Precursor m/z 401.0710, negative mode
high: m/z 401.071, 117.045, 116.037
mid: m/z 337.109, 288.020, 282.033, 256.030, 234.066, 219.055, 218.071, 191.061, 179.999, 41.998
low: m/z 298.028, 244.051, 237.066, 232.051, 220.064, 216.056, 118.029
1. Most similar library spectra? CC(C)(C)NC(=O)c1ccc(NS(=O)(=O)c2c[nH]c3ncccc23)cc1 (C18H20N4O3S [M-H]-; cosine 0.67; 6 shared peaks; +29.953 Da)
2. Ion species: [M-H]-
3. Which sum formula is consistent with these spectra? C21H14N4O3S
4. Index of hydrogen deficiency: 17
5. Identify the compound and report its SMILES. N#Cc1ccc(NS(=O)(=O)c2cccc(-c3nc(-c4ccccc4)no3)c2)cc1
6. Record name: N-(4-CYANOPHENYL)-3-(3-PHENYL-1,2,4-OXADIAZOL-5-YL)BENZENE-1-SULFONAMIDE
7. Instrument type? Orbitrap ID-X
8. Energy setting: NCE 20/45/60 merged
